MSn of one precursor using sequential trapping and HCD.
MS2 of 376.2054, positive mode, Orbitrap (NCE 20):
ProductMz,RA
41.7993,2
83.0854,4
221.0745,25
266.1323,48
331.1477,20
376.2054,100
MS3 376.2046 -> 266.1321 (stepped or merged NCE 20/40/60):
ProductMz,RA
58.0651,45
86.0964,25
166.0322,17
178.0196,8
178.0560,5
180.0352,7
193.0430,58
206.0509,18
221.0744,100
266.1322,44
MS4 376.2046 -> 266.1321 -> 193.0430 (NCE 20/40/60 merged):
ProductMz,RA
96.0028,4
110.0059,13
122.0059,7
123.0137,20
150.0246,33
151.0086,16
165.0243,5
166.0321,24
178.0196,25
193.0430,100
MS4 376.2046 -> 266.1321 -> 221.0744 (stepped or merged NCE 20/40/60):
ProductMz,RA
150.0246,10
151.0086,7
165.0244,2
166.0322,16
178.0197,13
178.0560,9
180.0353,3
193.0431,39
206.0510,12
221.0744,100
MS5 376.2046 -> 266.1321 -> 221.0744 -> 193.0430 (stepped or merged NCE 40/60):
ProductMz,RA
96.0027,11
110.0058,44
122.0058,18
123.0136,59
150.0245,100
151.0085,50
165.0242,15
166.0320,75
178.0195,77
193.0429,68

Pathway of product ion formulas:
C20H30N3O2S+ -(C7H10O)-> C13H20N3OS+ -(C4H11N)-> C9H9N2OS+
C20H30N3O2S+ -(C7H10O)-> C13H20N3OS+ -(C2H7N)-> C11H13N2OS+ -(C2H4)-> C9H9N2OS+
Question: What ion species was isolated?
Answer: [M+H]+
Question: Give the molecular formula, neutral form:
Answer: C20H29N3O2S
Question: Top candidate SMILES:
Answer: O(C)c1ccc2sc(N(CCCN(C)C)C(=O)C3CCCCC3)nc2c1
